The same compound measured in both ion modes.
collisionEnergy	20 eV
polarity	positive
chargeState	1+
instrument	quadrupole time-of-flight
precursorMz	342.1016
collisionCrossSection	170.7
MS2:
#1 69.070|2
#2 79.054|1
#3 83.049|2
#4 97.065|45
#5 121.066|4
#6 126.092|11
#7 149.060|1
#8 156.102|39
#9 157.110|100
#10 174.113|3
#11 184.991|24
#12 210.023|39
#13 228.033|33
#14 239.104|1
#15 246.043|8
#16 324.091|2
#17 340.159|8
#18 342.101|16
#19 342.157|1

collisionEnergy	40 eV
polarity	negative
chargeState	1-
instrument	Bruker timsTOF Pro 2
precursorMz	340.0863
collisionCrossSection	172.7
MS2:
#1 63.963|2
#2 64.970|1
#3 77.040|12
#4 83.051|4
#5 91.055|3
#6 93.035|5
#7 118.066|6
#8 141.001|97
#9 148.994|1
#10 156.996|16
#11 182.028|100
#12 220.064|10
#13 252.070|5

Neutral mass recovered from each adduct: 341.0943 from 342.1016 as [M+H]+, 341.0936 from 340.0863 as [M-H]-.
State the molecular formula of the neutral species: C15H19NO6S
Note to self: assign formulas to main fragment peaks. from the [M+H]+ precursor, 228.033 C9H10NO4S+, 210.023 C9H8NO3S+, 157.110 C8H15NO2+, 156.102 C8H14NO2+, 97.065 C6H9O+
Top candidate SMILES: O=C(O)c1ccccc1S(=O)(=O)N1CCOC2(CCOCC2)C1
Name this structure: 2-{1,9-dioxa-4-azaspiro[5.5]undecane-4-sulfonyl}benzoic acid
